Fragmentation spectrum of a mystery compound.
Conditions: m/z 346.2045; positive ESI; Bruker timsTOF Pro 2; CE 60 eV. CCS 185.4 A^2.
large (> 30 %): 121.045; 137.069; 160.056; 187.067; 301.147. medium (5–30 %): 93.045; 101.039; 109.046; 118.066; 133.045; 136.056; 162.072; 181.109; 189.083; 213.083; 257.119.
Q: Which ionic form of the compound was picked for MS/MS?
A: [M+H]+
Q: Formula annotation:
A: C18H24FN5O
Q: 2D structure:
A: CN(C)C(CNc1cc(N2CCOCC2)ncn1)c1ccc(F)cc1
